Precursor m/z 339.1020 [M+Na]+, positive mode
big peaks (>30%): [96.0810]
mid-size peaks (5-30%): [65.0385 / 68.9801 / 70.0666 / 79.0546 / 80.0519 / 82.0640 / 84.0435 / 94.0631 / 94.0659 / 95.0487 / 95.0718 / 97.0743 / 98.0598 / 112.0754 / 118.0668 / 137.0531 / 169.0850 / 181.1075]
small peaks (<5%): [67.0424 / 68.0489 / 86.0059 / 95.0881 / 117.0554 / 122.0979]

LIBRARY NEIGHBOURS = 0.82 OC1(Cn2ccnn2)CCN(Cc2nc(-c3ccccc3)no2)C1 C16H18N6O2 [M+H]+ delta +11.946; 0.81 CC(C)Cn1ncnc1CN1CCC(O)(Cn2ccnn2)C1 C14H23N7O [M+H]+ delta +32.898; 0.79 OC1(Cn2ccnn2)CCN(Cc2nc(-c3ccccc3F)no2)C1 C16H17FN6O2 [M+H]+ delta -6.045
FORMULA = C13H21ClN4OS
GROUPS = amide, secondary amine, aryl chloride
SMILES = CC(C)CNC(=O)C1(NCc2nnsc2Cl)CCCC1
INSTRUMENT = Bruker timsTOF Pro 2
COLLISION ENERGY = 60 eV
CCS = 180.8
